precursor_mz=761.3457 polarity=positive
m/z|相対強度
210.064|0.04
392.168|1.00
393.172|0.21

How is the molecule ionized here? [2M+Na]+
Anyone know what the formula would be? C17H22F3N5O
Which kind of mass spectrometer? Bruker timsTOF Pro 2
Which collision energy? 20/40/60 eV combined
Collision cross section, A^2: 267.8
